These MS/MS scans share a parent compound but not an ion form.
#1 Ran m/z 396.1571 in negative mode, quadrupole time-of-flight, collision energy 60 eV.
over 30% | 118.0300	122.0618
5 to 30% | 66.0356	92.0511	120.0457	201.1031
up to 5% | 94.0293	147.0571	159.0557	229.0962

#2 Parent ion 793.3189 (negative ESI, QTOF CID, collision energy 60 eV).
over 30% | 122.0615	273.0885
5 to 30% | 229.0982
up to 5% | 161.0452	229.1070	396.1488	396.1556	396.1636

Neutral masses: 397.1644 from 396.1571 as [M-H]-, 397.1631 from 793.3189 as [2M-H]-.
1. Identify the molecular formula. C21H23N3O5
2. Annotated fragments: from the [M-H]- precursor, 201.1031 C12H13N2O-; 122.0618 C7H8NO-; 118.0300 C7H4NO-; 92.0511 C6H6N-; 66.0356 C4H4N-
3. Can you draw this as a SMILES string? O=C(c1ccc(NC(=O)c2noc3c2CCCC3)cc1)N1CCC(C(=O)O)CC1
